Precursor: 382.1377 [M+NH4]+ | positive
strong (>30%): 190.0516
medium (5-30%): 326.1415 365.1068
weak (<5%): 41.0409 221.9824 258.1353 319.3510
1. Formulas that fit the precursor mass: C18H15F3N2O3 (+1.1 ppm), C8H16F4N8O2S (-3.9 ppm), C12H26ClO8P (-4.1 ppm), C19H22FO2PS (-6.4 ppm), C14H19F3N4S2 (+9.8 ppm); 129 CHNOPSFCl formulas within 10 ppm
2. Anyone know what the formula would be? C18H15F3N2O3
3. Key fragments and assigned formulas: 190.0516 C10H8NO3+
4. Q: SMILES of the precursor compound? O=C1OCCN1c1cccc(C(=O)N(CC(F)F)c2ccc(F)cc2)c1
5. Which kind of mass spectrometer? Bruker timsTOF Pro 2
6. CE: 20/40/60 eV combined
7. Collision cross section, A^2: 268.7
